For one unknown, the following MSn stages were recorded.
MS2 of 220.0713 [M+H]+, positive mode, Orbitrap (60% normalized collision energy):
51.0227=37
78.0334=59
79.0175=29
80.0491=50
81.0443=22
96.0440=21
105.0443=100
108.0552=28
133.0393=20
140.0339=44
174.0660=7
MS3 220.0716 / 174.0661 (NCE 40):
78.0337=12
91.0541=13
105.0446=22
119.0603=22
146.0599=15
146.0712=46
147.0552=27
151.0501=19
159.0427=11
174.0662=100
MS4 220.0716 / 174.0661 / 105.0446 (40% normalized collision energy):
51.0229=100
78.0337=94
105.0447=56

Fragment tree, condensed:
C10H10N3O3+, minus CH2O2 gives C9H8N3O+
Which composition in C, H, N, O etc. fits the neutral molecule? C10H9N3O3
What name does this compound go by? 1-(1-methyl-1H-pyrazol-4-yl)-6-oxo-1,6-dihydropyridine-3-carboxylic acid
Best-matching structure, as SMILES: Cn1cc(-n2cc(C(=O)O)ccc2=O)cn1
